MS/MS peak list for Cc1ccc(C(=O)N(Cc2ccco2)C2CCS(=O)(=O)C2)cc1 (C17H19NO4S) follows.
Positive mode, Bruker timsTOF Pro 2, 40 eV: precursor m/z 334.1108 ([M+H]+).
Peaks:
81.0336 [100]
91.0546 [7]
119.0497 [21]
